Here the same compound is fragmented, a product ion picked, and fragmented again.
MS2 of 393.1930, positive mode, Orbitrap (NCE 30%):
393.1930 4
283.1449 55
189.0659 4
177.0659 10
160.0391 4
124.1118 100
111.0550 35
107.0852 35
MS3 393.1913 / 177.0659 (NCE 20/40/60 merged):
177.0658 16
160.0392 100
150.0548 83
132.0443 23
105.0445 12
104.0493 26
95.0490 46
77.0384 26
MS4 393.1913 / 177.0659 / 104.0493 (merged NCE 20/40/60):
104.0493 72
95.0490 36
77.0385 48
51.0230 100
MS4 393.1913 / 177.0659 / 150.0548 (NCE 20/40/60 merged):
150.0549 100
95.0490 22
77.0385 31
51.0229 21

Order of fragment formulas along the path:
C22H25N4O3+, minus C13H16N2O gives C9H9N2O2+, minus C2H3NO2 gives C7H6N+
C22H25N4O3+, minus C13H16N2O gives C9H9N2O2+, minus CHN gives C8H8NO2+
{"adduct": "[M+H]+", "formula": "C22H24N4O3", "smiles": "Cc1cnc(OCC23CCCC2CN(C(=O)Cc2noc4ccccc24)C3)nc1"}
